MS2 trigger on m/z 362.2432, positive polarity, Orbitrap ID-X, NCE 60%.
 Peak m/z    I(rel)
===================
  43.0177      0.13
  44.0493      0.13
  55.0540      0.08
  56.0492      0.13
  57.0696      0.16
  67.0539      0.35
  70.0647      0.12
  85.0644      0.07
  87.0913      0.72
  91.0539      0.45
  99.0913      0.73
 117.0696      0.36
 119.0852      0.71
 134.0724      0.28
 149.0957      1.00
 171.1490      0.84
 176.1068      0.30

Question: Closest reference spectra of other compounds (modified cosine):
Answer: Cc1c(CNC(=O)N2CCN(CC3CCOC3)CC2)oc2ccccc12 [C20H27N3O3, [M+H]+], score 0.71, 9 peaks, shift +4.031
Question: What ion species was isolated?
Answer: [M+H]+
Question: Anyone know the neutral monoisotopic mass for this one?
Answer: 361.2365
Question: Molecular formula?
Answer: C20H31N3O3
Question: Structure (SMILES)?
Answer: C1COCCC1N1CCN(C(=O)NC(C)c2cc(C)ccc2OC)CC1
